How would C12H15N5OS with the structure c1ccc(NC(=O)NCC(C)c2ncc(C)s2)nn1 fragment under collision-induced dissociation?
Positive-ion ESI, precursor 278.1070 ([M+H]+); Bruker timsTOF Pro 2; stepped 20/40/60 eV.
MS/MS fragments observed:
high:
122.0353 [C5H4N3O+],128.0531 [C6H10NS+],140.0530 [C7H10NS+],157.0796 [C7H13N2S+],183.0591 [C8H11N2OS+]
mid:
73.0107,96.0557 [C4H6N3+],112.0216 [C5H6NS+],126.0375 [C6H8NS+],127.0443 [C6H9NS+]
CCS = 161.7
